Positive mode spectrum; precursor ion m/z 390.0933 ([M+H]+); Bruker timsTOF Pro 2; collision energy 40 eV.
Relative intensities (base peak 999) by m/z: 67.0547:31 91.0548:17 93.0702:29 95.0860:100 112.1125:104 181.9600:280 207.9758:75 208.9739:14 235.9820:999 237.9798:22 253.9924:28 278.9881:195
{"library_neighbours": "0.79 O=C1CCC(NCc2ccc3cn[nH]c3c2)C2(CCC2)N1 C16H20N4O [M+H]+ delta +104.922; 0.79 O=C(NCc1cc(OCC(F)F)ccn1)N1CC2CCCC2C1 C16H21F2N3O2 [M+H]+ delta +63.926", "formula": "C17H20BrN5O", "fragments": "278.9881 C10H8BrN4O+; 235.9820 C9H7BrN3+; 112.1125 C7H14N+; 95.0860 C7H11+; 67.0547 C5H7+", "smiles": "O=C(NCc1nc(-c2ccc(Br)cc2)n[nH]1)N1CC(CC2CC2)C1", "name": "N-{[3-(4-bromophenyl)-1H-1,2,4-triazol-5-yl]methyl}-3-(cyclopropylmethyl)azetidine-1-carboxamide"}
